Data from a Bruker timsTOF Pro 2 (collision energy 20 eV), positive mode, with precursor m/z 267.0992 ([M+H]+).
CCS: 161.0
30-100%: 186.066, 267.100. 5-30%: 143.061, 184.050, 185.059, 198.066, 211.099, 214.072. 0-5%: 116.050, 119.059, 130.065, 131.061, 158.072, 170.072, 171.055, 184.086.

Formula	C13H10N6O
Groups	nitrile; benzene ring; pyrazole
Smiles	N#CCCn1nnc2c(cnn2-c2ccccc2)c1=O
